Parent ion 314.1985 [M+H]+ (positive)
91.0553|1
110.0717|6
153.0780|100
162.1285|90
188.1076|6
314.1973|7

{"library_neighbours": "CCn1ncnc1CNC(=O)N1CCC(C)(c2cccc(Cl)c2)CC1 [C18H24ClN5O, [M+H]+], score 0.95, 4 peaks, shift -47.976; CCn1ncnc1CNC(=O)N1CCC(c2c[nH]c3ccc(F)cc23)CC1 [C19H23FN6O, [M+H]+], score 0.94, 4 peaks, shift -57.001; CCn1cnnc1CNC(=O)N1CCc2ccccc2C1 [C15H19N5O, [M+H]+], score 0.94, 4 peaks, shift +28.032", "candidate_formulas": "C15H28N3O2P (-2.2 ppm), C17H23N5O (+3.1 ppm), C9H27N7O3S (+5.2 ppm), C13H29ClFN3O2 (-6.4 ppm), C16H27NO5 (+7.3 ppm); 15 CHNOPSFCl formulas within 10 ppm", "formula": "C17H23N5O", "precursor_ion": "C17H24N5O+", "fragments": "162.1285 C11H16N+; 153.0780 C6H9N4O+; 110.0717 C5H8N3+", "smiles": "C1CC(c2ccccc2)CN(C(=O)NCc2ncnn2CC)C1", "instrument": "Bruker timsTOF Pro 2", "collision_energy": "20 eV", "ccs": "175.2"}
